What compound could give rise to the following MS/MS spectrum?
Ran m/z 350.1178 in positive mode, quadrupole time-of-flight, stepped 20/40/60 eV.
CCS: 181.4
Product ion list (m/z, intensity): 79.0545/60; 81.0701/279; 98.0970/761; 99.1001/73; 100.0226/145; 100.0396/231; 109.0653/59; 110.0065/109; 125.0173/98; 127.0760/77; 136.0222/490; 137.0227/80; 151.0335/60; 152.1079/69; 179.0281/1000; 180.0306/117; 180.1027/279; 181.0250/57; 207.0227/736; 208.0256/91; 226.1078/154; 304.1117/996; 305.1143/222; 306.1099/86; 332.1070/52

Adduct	[M+H]+
Neutral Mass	349.1096
Precursor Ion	C16H20N3O4S+
Fragments	304.1117 C15H18N3O2S+, 207.0227 C9H7N2O2S+, 180.1027 C10H14NO2+, 179.0281 C8H7N2OS+, 125.0173 C5H5N2S+, 100.0396 C4H6NO2+, 98.0970 C6H12N+, 81.0701 C6H9+
Neutral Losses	CH2O2 (formic acid (or H2O + CO)) to 304.1117
Formula	C16H19N3O4S
Rdbe	9
Groups	carboxylic acid; amide; thiophene
Smiles	C(CC(=O)NC1(C(=O)O)CCCCC1)c1nc(-c2cccs2)no1
